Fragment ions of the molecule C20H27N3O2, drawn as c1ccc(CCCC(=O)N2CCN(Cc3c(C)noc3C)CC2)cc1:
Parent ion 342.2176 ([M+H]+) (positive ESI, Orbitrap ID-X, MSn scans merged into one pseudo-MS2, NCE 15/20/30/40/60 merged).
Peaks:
87.0915 999 C4H11N2+
68.0492 718 C4H6N+
233.1648 657 C14H21N2O+
91.0541 490 C7H7+
110.0597 456 C6H8NO+
342.2173 222 C20H28N3O2+
147.0802 189 C10H11O+
44.0494 159 C2H6N+
43.0178 121 C2H3O+
129.0696 112 C10H9+
65.0384 54 C5H5+
53.0259 41 C3H3N+
128.0619 30 C10H8+
52.0181 28 C3H2N+
42.0338 27 C2H4N+
70.0650 22 C4H8N+
85.0759 20 C4H9N2+
105.0697 20 C8H9+
